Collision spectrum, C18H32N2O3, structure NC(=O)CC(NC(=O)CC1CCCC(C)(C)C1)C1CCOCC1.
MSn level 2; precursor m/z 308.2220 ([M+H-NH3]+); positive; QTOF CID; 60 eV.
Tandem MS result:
strong (>30%): 69.0702 77.0390 91.0545 97.0650
medium (5-30%): 67.0547 79.0547 81.0699 83.0853 84.0809 93.0704 95.0853 96.0813 114.0913
